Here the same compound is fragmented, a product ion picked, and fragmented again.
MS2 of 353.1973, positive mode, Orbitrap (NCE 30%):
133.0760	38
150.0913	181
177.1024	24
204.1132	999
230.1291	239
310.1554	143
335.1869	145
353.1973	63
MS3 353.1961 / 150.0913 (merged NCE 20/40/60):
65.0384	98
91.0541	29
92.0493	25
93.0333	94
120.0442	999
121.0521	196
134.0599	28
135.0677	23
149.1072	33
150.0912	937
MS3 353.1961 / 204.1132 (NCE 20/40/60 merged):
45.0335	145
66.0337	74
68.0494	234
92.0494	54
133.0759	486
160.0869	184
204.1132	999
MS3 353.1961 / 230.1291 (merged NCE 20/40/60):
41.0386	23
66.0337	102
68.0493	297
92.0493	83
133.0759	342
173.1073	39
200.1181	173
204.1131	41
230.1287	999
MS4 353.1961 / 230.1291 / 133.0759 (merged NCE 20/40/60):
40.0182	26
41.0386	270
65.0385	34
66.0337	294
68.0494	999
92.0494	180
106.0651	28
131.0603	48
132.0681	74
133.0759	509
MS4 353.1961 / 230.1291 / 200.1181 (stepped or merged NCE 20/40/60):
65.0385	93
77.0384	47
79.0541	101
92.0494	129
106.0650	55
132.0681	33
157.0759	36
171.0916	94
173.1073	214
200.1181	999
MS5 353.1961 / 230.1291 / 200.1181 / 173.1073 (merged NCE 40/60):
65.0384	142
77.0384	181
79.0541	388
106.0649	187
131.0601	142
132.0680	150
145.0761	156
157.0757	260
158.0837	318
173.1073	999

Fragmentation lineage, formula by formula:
C20H25N4O2+, minus C11H13N3O gives C9H12NO+
C20H25N4O2+, minus C9H11NO gives C11H14N3O+
C20H25N4O2+, minus C7H9NO gives C13H16N3O+, minus C5H7NO gives C8H9N2+
C20H25N4O2+, minus C7H9NO gives C13H16N3O+, minus CH2O gives C12H14N3+, minus CHN gives C11H13N2+
{"adduct": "[M+H]+", "formula": "C20H24N4O2", "smiles": "COc1ccccc1N1CCN(C(=O)c2cc(C)nc(C3CC3)n2)CC1"}
